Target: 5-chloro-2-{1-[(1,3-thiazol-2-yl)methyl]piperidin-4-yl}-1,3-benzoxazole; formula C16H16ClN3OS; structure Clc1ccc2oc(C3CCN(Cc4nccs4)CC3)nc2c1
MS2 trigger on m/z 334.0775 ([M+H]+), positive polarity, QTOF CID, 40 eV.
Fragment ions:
strong (>30%): 96.081 [C6H10N+] 206.038 249.080 [C13H14ClN2O+]
weak (<5%): 194.037 [C10H9ClNO+]
